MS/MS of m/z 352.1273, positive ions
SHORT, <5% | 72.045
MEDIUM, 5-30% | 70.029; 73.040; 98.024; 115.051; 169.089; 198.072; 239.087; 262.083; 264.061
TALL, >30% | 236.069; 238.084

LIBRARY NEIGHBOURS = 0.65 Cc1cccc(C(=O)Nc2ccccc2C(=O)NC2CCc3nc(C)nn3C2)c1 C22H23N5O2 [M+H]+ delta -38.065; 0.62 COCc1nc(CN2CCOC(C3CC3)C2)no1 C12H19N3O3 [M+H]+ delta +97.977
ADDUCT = [M+H]+
FORMULA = C17H16F3N3O2
FRAGMENTS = 238.084 C13H11F3N+, 236.069 C13H9F3N+, 115.051 C4H7N2O2+, 98.024 C4H4NO2+, 70.029 C3H4NO+
SMILES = NC(=O)NCCC(=O)Nc1ccc(-c2ccccc2)c(C(F)(F)F)c1
INSTRUMENT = Bruker timsTOF Pro 2
COLLISION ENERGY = 40 eV
CCS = 188.0
